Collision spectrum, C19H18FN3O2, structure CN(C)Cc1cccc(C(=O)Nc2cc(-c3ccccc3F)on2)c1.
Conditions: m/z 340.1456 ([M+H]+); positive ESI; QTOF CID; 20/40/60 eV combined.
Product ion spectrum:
productMz=77.0393 i=16
productMz=78.0348 i=2
productMz=90.0469 i=4
productMz=91.0548 i=5
productMz=104.0501 i=22
productMz=119.0497 i=13
productMz=123.0230 i=5
productMz=132.0449 i=6
productMz=162.0920 i=2
productMz=171.0560 i=6
productMz=200.0874 i=2
productMz=265.0776 i=100
productMz=267.0910 i=5
productMz=295.0883 i=35
productMz=297.1041 i=2
productMz=340.1463 i=69
